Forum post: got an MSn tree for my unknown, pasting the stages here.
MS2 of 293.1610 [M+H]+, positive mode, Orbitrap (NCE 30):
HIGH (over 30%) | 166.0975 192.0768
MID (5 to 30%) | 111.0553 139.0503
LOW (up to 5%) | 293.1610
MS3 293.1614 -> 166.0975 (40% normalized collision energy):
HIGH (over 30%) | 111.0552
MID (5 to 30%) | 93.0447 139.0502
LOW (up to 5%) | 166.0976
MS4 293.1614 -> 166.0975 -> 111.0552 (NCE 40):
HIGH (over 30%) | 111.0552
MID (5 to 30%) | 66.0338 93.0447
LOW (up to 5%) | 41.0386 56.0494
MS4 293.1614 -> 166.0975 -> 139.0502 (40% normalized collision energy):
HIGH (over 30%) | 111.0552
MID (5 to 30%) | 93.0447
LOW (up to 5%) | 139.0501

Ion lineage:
C14H21N4O3+ -(C6H9NO2)-> C8H12N3O+ -(C3H5N)-> C5H7N2O+
1. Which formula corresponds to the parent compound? C14H20N4O3
2. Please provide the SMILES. O=C(Nc1ccnc(C(=O)N(C)C)c1)NC1(C)CCOC1
